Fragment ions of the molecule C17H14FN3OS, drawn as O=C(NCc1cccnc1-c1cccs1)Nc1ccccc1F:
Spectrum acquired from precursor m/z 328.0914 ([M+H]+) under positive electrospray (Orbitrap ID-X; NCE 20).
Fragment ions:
> 30 %:
328.091 / 174.037
5–30 %:
217.043
≤ 5 %:
162.037
